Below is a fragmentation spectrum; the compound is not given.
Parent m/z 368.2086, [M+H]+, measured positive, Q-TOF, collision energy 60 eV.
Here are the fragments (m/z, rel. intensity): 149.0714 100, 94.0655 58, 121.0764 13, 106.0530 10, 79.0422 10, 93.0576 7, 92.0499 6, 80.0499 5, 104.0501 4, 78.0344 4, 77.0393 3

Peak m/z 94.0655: C6H8N+
Which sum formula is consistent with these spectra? C20H25N5O2
Rings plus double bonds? 11
Functional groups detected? amide, aniline nitrogen, pyridine, piperidine
Annotation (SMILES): Cc1ccnc(NC(=O)C2CCN(C(=O)c3ccc(N(C)C)nc3)CC2)c1
